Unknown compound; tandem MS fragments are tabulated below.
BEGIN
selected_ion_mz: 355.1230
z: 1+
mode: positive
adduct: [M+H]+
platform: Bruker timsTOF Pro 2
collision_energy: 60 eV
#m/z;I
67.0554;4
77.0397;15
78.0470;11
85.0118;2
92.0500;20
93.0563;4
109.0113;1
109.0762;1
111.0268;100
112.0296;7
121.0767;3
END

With [M+H]+ as the ion type, we get M = 355.1230 - 1.0073 = 354.1157.
formula_candidates=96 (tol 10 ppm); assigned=C18H18N4O2S; error=+1.9 ppm; rdbe=12
Fragment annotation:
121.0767 C7H9N2+, loss of C11H10N2O2S
111.0268 C6H7S+, loss of C12H12N4O2
92.0500 C6H6N+, loss of C12H13N3O2S
77.0397 C6H5+, loss of C12H14N4O2S
Cleaved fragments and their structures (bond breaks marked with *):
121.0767 *CN(*)Cc1ccccn1
111.0268 *Cc1ccc(C)s1
92.0500 *Cc1ccccn1
Correct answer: c1cc(C)sc1Cc1noc(C2CC(=O)N(Cc3ccccn3)C2)n1 with formula C18H18N4O2S
